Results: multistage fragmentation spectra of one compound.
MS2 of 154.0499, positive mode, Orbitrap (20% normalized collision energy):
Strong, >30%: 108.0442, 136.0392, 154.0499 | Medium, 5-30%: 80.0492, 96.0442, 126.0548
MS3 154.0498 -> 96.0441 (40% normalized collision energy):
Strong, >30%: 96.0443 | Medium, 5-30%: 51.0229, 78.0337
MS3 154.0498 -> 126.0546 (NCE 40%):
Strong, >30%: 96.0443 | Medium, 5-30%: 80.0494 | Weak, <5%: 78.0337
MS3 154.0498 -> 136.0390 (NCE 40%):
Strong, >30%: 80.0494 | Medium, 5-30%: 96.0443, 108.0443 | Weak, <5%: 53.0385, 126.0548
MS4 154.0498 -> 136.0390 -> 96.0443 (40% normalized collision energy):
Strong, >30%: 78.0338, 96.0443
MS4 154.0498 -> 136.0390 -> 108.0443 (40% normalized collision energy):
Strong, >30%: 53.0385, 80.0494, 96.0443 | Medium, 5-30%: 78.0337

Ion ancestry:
C7H8NO3+ -(C2H2O2)-> C5H6NO+
C7H8NO3+ -(CO)-> C6H8NO2+
C7H8NO3+ -(H2O)-> C7H6NO2+ -(C2O)-> C5H6NO+
C7H8NO3+ -(H2O)-> C7H6NO2+ -(CO)-> C6H6NO+
{"adduct": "[M+H]+", "formula": "C7H7NO3", "smiles": "O=C(O)Cn1ccccc1=O"}
